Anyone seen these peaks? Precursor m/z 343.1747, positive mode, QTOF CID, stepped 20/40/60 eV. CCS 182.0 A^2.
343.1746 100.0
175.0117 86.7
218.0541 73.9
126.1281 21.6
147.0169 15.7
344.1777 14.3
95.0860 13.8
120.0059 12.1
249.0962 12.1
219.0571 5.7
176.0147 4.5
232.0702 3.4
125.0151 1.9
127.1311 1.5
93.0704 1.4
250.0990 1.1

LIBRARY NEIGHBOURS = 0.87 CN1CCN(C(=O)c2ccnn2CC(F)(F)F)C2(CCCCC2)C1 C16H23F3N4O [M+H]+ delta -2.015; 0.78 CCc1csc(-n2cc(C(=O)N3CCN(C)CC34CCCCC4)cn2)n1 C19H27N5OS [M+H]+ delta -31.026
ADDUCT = [M+H]+
NEUTRAL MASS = 342.1667
CANDIDATE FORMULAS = C16H21F3N4O (+2.0 ppm), C14H26F3N2O2P (-2.9 ppm), C9H24FN8O3P (-5.5 ppm), C12H28FN4O2PS (+5.7 ppm), C15H25F3O5 (+5.9 ppm); 49 CHNOPSFCl formulas within 10 ppm
FORMULA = C16H21F3N4O
FRAGMENTS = 249.0962 C9H12F3N4O+; 232.0702 C9H9F3N3O+; 218.0541 C8H7F3N3O+; 175.0117 C6H2F3N2O+; 147.0169 C5H2F3N2+; 126.1281 C8H16N+; 95.0860 C7H11+
SMILES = CN1CCN(C(=O)c2cnc(C(F)(F)F)nc2)C2(CCCCC2)C1
